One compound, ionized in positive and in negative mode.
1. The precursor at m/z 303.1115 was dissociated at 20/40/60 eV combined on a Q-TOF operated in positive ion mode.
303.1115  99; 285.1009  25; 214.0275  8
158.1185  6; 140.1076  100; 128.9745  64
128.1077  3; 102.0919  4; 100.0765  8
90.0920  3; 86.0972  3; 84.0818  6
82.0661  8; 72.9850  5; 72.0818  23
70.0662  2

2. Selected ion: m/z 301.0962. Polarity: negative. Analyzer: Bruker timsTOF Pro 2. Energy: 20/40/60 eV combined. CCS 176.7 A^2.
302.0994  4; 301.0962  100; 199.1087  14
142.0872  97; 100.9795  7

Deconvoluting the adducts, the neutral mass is 302.1042 from 303.1115 as [M+H]+, 302.1035 from 301.0962 as [M-H]-.
1. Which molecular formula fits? C13H19ClN2O4
2. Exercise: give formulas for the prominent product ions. from the [M+H]+ precursor, 285.1009 C13H18ClN2O3+, 140.1076 C8H14NO+, 128.9745 C5H2ClO2+, 82.0661 C5H8N+, 72.0818 C4H10N+
3. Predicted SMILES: CC1COCC(CO)(CNC(=O)c2coc(Cl)c2)N1C
